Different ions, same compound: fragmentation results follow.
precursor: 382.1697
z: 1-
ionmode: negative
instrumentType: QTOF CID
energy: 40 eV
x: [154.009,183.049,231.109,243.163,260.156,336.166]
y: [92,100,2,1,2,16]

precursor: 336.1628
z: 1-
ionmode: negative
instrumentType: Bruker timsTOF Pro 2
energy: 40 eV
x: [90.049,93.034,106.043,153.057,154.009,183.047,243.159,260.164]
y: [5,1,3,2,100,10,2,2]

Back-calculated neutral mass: 337.1715 from 382.1697 as [M+HCOO]-; 337.1701 from 336.1628 as [M-H]-.
{"formula": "C18H27NO3S", "fragments": "from the [M+HCOO]- precursor, 336.166 C18H26NO3S-, 183.049 C9H11O2S-, 154.009 C7H6O2S-", "smiles": "CCS(=O)(=O)c1ccc(CC(=O)NC2C(C)CCCC2C)cc1"}
